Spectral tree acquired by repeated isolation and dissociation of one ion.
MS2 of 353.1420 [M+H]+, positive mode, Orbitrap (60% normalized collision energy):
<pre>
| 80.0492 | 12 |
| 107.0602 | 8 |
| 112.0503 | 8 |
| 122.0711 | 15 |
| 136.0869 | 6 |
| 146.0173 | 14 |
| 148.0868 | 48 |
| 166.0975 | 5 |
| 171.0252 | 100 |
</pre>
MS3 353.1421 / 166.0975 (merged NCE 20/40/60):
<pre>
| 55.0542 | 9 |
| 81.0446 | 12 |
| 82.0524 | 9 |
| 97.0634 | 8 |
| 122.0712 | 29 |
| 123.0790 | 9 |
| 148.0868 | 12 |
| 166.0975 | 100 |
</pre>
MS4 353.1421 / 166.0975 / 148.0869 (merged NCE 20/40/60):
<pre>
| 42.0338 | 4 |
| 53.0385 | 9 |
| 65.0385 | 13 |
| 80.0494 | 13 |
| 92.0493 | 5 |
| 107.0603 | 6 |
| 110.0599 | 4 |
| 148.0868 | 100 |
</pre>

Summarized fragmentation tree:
C16H19F2N4O3+, minus C8H7F2NO2 gives C8H12N3O+, minus H2O gives C8H10N3+
Q: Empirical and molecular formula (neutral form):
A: C16H18F2N4O3
Q: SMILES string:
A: C1(c2n[nH]c(C)n2)CCC(CNC(=O)c2c(F)ccc(OC)c2F)O1
